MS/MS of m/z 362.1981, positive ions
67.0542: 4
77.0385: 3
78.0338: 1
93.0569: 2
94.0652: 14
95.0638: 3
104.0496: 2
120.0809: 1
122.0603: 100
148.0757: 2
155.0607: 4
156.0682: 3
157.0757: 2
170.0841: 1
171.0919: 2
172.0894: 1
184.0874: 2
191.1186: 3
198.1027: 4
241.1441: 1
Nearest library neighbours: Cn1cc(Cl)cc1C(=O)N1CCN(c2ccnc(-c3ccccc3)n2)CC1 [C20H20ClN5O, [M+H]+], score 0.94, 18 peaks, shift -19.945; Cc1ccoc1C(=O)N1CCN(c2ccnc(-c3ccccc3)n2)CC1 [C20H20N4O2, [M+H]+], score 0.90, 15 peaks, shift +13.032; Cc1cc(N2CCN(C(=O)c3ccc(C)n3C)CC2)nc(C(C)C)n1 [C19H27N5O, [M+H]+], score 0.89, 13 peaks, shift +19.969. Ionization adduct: [M+H]+. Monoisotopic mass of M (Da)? 361.1903. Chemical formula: C21H23N5O. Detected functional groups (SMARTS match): amide; benzene ring; piperazine; pyrimidine. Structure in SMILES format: Cc1ccc(C(=O)N2CCN(c3ccnc(-c4ccccc4)n3)CC2)n1C. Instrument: Bruker timsTOF Pro 2. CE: 60 eV. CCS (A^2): 196.1.
